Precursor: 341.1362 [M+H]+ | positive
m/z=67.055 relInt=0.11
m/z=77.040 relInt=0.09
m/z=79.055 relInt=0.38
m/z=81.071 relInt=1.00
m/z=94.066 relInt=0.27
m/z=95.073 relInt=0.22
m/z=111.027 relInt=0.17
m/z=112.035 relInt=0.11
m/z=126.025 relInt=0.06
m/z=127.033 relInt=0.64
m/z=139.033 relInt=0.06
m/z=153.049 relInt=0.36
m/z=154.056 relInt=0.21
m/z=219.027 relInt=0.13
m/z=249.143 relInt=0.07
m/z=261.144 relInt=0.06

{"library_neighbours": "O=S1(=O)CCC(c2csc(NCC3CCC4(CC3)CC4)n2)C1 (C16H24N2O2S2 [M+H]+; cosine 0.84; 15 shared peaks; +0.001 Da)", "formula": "C16H24N2O2S2", "fragments": "154.056 C7H10N2S+; 153.049 C7H9N2S+; 127.033 C5H7N2S+; 81.071 C6H9+; 79.055 C6H7+", "smiles": "O=S1(=O)CCC(c2csc(NCC3CC4CCC3CC4)n2)C1", "name": "3-{2-[({bicyclo[2.2.2]octan-2-yl}methyl)amino]-1,3-thiazol-4-yl}-1lambda6-thiolane-1,1-dione", "instrument": "Bruker timsTOF Pro 2", "collision_energy": "60 eV", "ccs": "185.6"}
